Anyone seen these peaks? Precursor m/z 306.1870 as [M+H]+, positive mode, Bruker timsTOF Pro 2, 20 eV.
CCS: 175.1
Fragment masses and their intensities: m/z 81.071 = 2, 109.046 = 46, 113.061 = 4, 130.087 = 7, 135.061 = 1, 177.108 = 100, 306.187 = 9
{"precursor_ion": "C18H25FNO2+", "fragments": "177.108 C12H14F+, 130.087 C6H12NO2+, 113.061 C6H9O2+, 109.046 C7H6F+", "formula": "C18H24FNO2", "groups": "amide; benzene ring; aryl fluoride", "smiles": "O=C(NC(c1ccc(F)cc1)C1CCCC1)C1CCOCC1"}
